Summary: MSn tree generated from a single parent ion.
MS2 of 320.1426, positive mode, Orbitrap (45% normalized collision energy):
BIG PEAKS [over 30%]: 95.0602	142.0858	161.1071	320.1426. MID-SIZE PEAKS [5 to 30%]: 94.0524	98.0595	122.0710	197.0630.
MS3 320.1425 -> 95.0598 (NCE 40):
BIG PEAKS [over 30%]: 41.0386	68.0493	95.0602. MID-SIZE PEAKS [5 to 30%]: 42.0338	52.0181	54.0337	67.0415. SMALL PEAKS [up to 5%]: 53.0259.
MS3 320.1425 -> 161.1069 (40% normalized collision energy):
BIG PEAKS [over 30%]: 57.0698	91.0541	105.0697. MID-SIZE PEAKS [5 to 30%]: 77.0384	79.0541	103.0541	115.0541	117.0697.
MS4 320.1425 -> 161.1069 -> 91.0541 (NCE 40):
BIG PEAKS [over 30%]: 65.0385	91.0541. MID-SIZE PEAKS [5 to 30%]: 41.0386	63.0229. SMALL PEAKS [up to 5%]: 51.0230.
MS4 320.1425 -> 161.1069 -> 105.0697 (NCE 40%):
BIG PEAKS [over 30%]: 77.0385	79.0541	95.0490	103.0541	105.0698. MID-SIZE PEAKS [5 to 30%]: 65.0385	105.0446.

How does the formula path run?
C16H22N3O2S+ -(C11H15NO2S)-> C5H7N2+
adduct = [M+H]+
formula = C16H21N3O2S
smiles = S(=O)(=O)(c1ccc(C(C)(C)C)cc1)N1CCc2nc[nH]c2C1
